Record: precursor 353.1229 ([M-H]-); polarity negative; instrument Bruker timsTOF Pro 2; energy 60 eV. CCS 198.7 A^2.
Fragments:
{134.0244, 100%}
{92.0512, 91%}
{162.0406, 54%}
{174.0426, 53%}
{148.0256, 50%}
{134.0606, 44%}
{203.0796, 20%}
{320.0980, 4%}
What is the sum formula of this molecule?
C16H17F3N4O2
Give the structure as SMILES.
Cn1cc(C(F)(F)F)nc1C1CCCN(C(=O)c2cc[nH]c(=O)c2)C1
